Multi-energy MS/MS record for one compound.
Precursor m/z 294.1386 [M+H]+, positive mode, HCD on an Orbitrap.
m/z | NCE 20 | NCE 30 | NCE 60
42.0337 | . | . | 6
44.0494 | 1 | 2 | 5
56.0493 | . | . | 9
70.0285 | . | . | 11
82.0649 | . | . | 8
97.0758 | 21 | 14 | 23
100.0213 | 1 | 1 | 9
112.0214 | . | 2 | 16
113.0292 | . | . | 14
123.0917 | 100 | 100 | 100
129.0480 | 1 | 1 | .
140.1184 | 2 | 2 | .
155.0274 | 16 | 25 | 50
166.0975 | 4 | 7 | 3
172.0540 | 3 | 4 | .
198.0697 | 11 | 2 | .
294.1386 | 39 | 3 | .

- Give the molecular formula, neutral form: C13H19N5OS
- In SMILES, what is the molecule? Cc1ncc(CNC(=O)NC(C)c2cnn(C)c2C)s1
